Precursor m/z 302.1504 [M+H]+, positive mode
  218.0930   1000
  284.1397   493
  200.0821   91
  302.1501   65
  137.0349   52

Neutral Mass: 301.1426
Formula: C16H19N3O3
Neutral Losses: H2O (water) to 284.1397
Smiles: Cn1ncc(C(=O)O)c1C(=O)N1CC2C3C=CC(C3)C2(C)C1
Instrument: Bruker timsTOF Pro 2
Collision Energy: 20 eV
Ccs: 165.1
